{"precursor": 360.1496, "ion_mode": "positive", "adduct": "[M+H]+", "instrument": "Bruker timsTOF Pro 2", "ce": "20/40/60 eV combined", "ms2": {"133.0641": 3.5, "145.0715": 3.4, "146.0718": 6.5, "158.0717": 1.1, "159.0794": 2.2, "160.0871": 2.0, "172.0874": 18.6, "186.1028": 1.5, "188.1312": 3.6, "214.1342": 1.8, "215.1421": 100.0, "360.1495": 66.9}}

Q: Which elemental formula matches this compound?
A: C17H21N5O2S
Q: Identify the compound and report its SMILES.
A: Cn1cc(S(=O)(=O)Nc2ccc3[nH]c(C4CCCCC4)nc3c2)cn1
